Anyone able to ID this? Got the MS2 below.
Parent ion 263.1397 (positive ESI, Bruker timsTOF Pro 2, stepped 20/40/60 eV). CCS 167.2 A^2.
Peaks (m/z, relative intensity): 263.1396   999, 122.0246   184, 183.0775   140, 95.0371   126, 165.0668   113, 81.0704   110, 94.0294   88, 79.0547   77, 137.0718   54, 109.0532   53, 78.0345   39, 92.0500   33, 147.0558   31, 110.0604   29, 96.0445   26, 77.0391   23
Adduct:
[M+H]+
Which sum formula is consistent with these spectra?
C14H18N2O3
What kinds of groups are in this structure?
amide; pyridine; morpholine
SMILES:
O=C(c1cc[nH]c(=O)c1)N1CCOCC12CCCC2
